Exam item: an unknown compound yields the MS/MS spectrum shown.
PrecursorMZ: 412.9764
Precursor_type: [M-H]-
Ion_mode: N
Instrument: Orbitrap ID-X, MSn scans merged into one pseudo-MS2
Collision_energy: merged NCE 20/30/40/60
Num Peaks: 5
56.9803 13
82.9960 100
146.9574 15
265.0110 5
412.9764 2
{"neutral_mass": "413.9836", "fragments": "265.0110 C11H9N2O2S2-, 146.9574 C4H3O2S2-, 82.9960 C4H3S-", "formula": "C15H14N2O4S4", "groups": "aniline nitrogen; sulfonamide; benzene ring; thiophene", "smiles": "c1(S(=O)(=O)Nc2c(C)cccc2NS(=O)(=O)c2cccs2)cccs1", "name": "N-{2-methyl-6-[(2-thienylsulfonyl)amino]phenyl}-2-thiophenesulfonamide"}
